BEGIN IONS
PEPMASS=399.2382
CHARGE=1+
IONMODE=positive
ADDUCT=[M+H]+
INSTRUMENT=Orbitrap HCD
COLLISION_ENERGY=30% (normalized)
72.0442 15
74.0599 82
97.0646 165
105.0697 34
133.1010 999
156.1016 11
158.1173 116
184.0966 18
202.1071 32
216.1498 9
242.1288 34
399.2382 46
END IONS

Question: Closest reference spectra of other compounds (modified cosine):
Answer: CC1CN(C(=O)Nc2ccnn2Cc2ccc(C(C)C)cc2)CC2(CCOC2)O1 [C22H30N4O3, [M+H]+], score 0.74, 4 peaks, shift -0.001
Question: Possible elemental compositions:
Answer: C18H34F3N2O2P (-0.2 ppm), C22H30N4O3 (-2.2 ppm), C15H35N4O6P (+3.8 ppm), C22H35FO3S (+4.6 ppm); 31 CHNOPSFCl formulas within 5 ppm
Question: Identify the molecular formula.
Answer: C22H30N4O3
Question: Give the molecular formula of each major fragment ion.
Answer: 242.1288 C14H16N3O+; 158.1173 C8H16NO2+; 133.1010 C10H13+; 97.0646 C6H9O+; 74.0599 C3H8NO+
Question: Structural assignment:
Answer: CC(C)c1ccc(Cn2nccc2NC(=O)N2CCOC3(CCCOC3)C2)cc1
